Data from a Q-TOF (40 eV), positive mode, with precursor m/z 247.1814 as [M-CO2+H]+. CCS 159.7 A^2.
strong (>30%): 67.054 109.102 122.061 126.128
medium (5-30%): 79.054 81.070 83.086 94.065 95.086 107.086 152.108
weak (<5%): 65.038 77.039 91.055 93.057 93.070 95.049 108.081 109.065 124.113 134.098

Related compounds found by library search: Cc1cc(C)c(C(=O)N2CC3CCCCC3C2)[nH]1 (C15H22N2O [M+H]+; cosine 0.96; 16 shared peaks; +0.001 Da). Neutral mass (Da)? 290.1630. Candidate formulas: C14H27O4P (-2.6 ppm), C16H22N2O3 (+3.1 ppm), C9H19FN8O2 (+8.5 ppm); 15 CHNOPSFCl formulas within 10 ppm. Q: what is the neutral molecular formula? C16H22N2O3. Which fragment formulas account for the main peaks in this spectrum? 126.128 C8H16N+; 122.061 C7H8NO+; 109.102 C8H13+; 94.065 C6H8N+; 67.054 C5H7+. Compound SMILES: Cc1onc(C2CC2)c1C(=O)N1CCOC(C2CCC2)C1.
